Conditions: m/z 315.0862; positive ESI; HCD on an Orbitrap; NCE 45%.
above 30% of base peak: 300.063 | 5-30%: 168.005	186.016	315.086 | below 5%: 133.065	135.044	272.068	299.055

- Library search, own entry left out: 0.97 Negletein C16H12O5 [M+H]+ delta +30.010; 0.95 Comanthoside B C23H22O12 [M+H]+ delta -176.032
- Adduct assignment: [M+H]+
- Neutral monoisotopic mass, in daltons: 314.0790
- Which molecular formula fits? C17H14O6
- Which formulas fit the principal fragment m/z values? 300.063 C16H12O6+
- Losses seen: CH3 (a methyl radical) to 300.063
- Class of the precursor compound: Flavonoids
- Origin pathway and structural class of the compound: Shikimates and Phenylpropanoids; Flavonoids; Flavones
- SMILES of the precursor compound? COc1ccc(-c2cc(=O)c3c(O)c(OC)c(O)cc3o2)cc1
- What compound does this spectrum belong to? Pectolinarigenin
